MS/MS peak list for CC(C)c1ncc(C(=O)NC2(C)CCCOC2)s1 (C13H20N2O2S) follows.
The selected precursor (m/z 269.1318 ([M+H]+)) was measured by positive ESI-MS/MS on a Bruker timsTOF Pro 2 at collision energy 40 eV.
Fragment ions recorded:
86.007 10 C3H4NS+
95.073 3 C6H9N+
112.022 22 C5H6NS+
113.030 81 C5H7NS+
126.038 3 C6H8NS+
128.053 100 C6H10NS+
155.028 5 C6H7N2OS+
156.036 13 C6H8N2OS+
171.059 59 C7H11N2OS+
